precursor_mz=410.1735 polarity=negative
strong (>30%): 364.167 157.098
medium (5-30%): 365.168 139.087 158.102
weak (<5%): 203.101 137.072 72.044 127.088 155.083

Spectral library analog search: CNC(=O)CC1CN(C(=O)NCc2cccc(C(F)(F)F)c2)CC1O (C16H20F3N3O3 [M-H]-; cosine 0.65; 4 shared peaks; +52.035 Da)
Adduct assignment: [M+HCOO]-
What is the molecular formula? C18H24FN3O4
Looking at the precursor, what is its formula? C19H25FN3O6-
Annotated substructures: amide; alcohol; urea; benzene ring; pyrrolidine; aryl fluoride
Structure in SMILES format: CNC(=O)CC1CN(C(=O)NCc2cccc(OC3CC3)c2F)CC1O
Which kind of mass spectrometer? Bruker timsTOF Pro 2
Which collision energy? 20/40/60 eV combined
CCS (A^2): 211.5
